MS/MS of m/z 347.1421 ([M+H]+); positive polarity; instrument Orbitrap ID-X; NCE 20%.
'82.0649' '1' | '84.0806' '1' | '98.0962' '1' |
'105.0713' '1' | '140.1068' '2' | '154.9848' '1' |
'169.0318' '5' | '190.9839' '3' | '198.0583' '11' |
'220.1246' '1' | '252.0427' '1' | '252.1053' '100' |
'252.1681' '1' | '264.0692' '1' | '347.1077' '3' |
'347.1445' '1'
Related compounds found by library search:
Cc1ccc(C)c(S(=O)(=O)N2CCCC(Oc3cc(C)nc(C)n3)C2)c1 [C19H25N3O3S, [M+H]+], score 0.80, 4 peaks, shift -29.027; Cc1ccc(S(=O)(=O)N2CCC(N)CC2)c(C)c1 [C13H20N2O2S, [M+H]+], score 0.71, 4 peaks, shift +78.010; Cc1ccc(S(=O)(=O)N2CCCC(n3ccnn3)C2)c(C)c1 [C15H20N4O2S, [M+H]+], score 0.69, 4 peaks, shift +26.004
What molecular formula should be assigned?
C18H22N2O3S
Which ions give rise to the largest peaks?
252.1053 C13H18NO2S+; 198.0583 C9H12NO2S+; 169.0318 C8H9O2S+
In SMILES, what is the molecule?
Cc1ccc(S(=O)(=O)N2CCCC(Oc3ccncc3)C2)c(C)c1
